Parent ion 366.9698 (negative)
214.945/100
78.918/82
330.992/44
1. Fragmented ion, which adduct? [M+Cl]-
2. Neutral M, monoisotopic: 332.0008
3. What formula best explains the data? C11H13BrN2O5
4. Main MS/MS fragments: 330.992 C11H12BrN2O5-; 214.945 C6H4BrN2O2-; 78.918 Br-
5. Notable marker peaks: 78.918 = bromide
6. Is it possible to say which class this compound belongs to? Pyrimidine nucleosides / Pyrimidine 2-deoxyribonucleosides
7. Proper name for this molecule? Brivudine
8. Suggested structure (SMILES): O=c1[nH]c(=O)n(C2CC(O)C(CO)O2)cc1C=CBr
9. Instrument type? Orbitrap ID-X
10. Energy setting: NCE 20%
